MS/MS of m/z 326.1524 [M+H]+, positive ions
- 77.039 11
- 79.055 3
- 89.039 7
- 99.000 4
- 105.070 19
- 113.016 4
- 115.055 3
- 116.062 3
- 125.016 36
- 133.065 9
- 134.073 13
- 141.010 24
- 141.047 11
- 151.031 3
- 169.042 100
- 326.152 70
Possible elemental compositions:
C14H25ClFNO4 (-1.5 ppm), C17H24ClNO3 (+2.0 ppm), C15H23N3O3S (-2.7 ppm), C11H25ClN5O2P (+5.2 ppm), C18H19N3O3 (+7.6 ppm); 36 CHNOPSFCl formulas within 10 ppm
Deduce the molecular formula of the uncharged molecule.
C17H24ClNO3
Label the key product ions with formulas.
169.042 C9H10ClO+; 141.010 C7H6ClO+; 125.016 C7H6Cl+; 105.070 C8H9+; 77.039 C6H5+
Structure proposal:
CCOc1cccc(Cl)c1CN1CCOC2(CCOCC2)C1
Which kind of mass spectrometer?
Bruker timsTOF Pro 2
Which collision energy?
20/40/60 eV combined
Collision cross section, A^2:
172.7
